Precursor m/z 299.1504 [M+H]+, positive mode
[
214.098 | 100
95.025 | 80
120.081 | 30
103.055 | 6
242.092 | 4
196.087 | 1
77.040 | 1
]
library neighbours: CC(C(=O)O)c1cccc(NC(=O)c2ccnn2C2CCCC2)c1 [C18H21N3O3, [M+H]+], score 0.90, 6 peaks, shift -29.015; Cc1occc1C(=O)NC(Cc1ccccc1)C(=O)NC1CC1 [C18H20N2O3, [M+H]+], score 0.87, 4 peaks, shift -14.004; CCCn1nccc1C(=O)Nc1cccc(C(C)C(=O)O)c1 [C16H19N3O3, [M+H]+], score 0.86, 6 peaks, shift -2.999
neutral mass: 298.1430
formula: C16H18N4O2
smiles: c1cc(C(=O)NC(Cc2ccccc2)C(=O)NC2CC2)n[nH]1
instrument: Bruker timsTOF Pro 2
collision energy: stepped 20/40/60 eV
ccs: 246.3
